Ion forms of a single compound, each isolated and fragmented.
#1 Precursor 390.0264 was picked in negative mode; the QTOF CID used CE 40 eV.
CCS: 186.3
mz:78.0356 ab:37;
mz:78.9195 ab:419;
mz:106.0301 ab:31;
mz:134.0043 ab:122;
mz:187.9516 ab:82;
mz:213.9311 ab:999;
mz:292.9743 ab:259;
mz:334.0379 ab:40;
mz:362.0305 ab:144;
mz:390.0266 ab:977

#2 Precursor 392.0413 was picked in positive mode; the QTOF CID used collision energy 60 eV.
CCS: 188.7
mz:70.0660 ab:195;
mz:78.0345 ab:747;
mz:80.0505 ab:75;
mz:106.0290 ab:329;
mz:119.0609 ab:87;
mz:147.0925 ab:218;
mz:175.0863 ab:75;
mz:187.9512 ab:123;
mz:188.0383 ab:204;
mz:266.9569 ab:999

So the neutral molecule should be 391.0337 from 390.0264 as [M-H]-; 391.0340 from 392.0413 as [M+H]+.
1. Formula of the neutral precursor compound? C17H15BrFN3O2
2. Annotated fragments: from the [M+H]+ precursor, 187.9512 C6H4BrFN+, 175.0863 C10H11N2O+, 119.0609 C7H7N2+, 106.0290 C6H4NO+, 70.0660 C4H8N+
3. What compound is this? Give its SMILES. O=C(Nc1ccc(Br)c(F)c1)c1cccc(C(=O)N2CCCC2)n1
